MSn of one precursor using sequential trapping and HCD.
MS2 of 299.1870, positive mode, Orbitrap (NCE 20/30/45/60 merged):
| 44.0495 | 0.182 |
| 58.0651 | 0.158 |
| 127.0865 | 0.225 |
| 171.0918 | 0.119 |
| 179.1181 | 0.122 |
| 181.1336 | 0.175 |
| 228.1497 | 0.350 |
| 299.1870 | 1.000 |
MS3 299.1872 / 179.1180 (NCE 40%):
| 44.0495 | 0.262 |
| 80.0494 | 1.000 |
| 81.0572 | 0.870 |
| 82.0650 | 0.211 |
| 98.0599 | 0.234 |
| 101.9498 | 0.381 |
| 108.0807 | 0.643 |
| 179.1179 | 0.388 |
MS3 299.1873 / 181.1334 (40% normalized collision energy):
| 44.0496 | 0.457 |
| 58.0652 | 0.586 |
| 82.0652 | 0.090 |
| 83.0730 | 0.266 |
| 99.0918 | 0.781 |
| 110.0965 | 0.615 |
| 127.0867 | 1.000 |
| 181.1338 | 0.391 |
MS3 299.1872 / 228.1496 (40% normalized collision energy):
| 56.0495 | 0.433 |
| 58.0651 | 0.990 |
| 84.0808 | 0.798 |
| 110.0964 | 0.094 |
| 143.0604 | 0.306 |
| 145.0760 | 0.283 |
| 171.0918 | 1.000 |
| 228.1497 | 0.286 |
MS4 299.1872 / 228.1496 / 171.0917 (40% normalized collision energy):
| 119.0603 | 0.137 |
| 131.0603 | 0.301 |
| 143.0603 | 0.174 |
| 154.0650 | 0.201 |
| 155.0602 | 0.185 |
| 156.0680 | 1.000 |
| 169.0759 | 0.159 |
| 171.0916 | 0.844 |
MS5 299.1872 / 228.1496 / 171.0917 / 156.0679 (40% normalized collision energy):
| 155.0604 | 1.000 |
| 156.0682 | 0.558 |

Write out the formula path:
C17H23N4O+, minus C7H8N2 gives C10H15N2O+
C17H23N4O+, minus C7H6N2 gives C10H17N2O+
C17H23N4O+, minus C3H5NO gives C14H18N3+, minus C3H7N gives C11H11N2+, minus CH3 gives C10H8N2+
1. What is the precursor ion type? [M+H]+
2. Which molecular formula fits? C17H22N4O
3. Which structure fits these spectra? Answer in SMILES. CN1CCC(N2CCC(c3c[nH]c4ncccc34)CC2)C1=O
